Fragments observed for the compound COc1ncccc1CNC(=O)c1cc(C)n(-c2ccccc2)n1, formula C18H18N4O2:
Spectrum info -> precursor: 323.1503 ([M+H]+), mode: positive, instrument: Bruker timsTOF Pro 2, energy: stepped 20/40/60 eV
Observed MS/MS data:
  77.039/3
  89.040/2
  91.055/5
  92.050/71
  94.066/13
  110.061/5
  116.050/3
  117.058/5
  118.066/4
  122.061/51
  159.092/11
  185.072/20
  323.151/100
Collision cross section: 178.0
